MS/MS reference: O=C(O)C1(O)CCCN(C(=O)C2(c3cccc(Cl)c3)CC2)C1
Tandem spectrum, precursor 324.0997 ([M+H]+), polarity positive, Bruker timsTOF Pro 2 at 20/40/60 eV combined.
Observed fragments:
100.076 4
115.055 63
116.063 73
125.016 2
128.071 9
149.016 3
151.032 100
179.027 35
278.095 4
296.105 2
324.101 24
CCS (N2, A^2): 172.1
